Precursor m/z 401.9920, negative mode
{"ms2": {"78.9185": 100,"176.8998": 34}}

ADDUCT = [M-H]-
NEUTRAL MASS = 402.9990
FORMULA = C17H14BrN3O2S
CLASS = Azoles / Triazoles
SMILES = O=C(O)CSc1nnc(Br)n1-c1ccc(C2CC2)c2ccccc12
NAME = Lesinurad
INSTRUMENT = Orbitrap ID-X
COLLISION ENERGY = NCE 60
